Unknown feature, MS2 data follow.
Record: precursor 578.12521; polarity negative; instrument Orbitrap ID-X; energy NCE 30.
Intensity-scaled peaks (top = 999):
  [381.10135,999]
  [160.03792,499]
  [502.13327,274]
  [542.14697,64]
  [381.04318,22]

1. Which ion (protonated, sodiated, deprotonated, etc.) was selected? [M+Cl]-
2. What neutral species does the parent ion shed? ClH (hydrogen chloride) to 542.14697
3. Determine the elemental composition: C26H24F3N5O3S
4. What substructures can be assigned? sulfonamide; urea; benzene ring; pyrazole; trifluoromethyl
5. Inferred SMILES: NS(=O)(=O)c1ccc(-n2nc(CCCNC(=O)Nc3ccc(C(F)(F)F)cc3)cc2-c2ccccc2)cc1
6. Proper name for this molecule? PTUPB
